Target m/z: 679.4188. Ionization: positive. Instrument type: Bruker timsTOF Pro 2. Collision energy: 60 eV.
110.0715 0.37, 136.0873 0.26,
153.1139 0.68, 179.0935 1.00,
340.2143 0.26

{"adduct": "[2M+H]+", "formula": "C19H25N5O", "groups": "urea, benzene ring", "smiles": "Cc1ccccc1C1(CNC(=O)NC(C)c2nnc3n2CCC3)CC1"}
